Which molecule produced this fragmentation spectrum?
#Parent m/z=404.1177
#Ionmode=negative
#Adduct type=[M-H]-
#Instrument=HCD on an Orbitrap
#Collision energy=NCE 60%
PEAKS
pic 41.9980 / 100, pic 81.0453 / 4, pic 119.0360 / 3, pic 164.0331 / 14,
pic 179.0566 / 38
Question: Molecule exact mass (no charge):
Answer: 405.1249
Question: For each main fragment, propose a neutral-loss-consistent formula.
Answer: 179.0566 C7H7N4O2-, 81.0453 C4H5N2-, 41.9980 CNO-
Question: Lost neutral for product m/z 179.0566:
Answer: C11H9F2NO2
Question: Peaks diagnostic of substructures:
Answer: 41.9980 = cyanate
Question: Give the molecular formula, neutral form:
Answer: C18H17F2N5O4
Question: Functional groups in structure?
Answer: amide, imide, urea, benzene ring, imidazole
Question: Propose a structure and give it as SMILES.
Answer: C1(=O)NC(=O)NC1(CNC(=O)c1ccc(OC2CC2(F)F)cc1)c1nccn1C
